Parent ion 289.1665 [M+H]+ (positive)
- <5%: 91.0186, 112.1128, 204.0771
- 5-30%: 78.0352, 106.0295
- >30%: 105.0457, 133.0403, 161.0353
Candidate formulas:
C15H20N4O2 (+2.1 ppm), C13H25N2O3P (-3.7 ppm), C14H25ClN2O2 (-4.3 ppm), C10H21ClN8 (+5.0 ppm); 15 CHNOPSFCl formulas within 10 ppm
MolecularFormula:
C15H20N4O2
Structural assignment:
Nc1nc2cc(C(=O)NCCN3CCCCC3)ccc2o1
Instrument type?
Bruker timsTOF Pro 2
Which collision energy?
60 eV
CCS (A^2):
171.3
